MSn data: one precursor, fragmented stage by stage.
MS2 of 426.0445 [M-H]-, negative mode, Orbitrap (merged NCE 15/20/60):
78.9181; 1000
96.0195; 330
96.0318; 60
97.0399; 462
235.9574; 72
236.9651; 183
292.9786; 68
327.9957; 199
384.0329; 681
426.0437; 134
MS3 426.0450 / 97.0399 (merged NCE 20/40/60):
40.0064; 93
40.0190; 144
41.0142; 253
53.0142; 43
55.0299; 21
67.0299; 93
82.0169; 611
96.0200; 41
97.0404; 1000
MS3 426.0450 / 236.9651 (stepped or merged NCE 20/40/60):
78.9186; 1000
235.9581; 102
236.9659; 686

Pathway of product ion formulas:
C20H17BrN3O3-, minus C16H12BrNO2 gives C4H5N2O-
C20H17BrN3O3-, minus C11H11NO2 gives C9H6BrN2O-
What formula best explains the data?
C20H18BrN3O3
Structural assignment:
o1nc(NC(=O)C(Cc2ccccc2)NC(=O)c2cccc(Br)c2)cc1C
